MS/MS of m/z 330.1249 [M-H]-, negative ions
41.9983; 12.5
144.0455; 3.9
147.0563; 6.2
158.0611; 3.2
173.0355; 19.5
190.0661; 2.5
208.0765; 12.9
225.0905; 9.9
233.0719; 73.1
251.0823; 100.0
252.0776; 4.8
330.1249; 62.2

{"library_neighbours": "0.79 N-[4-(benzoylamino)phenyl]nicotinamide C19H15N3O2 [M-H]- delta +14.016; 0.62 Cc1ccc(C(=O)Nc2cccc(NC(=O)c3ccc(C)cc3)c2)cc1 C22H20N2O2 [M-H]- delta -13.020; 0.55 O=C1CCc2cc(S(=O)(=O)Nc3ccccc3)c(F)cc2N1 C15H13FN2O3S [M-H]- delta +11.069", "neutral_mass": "331.1321", "formula": "C20H17N3O2", "precursor_ion": "C20H16N3O2-", "fragments": "251.0823 C15H11N2O2-; 233.0719 C15H9N2O-; 208.0765 C14H10NO-; 173.0355 C9H5N2O2-; 41.9983 CNO-", "smiles": "Cc1cc(NC(=O)c2ccncc2)ccc1NC(=O)c1ccccc1", "instrument": "Orbitrap ID-X, MSn scans merged into one pseudo-MS2", "collision_energy": "NCE 20/40/45/60 merged"}
